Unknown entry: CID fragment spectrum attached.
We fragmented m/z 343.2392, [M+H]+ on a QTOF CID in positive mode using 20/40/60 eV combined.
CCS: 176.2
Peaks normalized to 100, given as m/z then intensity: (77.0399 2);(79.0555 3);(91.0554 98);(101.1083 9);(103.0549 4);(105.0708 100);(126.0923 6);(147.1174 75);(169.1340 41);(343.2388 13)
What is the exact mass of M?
342.2307
Which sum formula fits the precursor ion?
C21H31N2O2+
Looking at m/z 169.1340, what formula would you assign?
C9H17N2O+
What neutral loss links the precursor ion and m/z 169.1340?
C12H14O
Determine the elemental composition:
C21H30N2O2
Index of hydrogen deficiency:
8
Key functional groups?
amide; benzene ring
Predicted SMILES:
CCC(CC)(C(=O)N1CCCN(C(=O)C2CC2)CC1)c1ccccc1
